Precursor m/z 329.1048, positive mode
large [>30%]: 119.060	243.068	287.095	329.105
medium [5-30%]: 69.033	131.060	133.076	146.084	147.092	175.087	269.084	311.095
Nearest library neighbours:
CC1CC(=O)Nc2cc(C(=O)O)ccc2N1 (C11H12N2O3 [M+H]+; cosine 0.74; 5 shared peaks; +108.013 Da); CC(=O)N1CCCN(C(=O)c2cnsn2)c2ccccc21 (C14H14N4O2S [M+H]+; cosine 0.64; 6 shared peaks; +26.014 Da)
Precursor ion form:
[M+H]+
Which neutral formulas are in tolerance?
C17H17N2O3P (-0.5 ppm), C18H17ClN2O2 (-1.0 ppm), C19H12N4O2 (+4.6 ppm); 30 CHNOPSFCl formulas within 5 ppm
What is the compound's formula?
C18H17ClN2O2
Deduce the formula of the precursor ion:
C18H18ClN2O2+
Major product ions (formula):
287.095 C16H16ClN2O+, 243.068 C14H12ClN2+, 119.060 C7H7N2+
SMILES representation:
CC1CC(=O)Nc2ccccc2N1C(=O)Cc1ccc(Cl)cc1
Which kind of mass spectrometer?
Orbitrap ID-X
Energy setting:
stepped or merged NCE 20/30/60
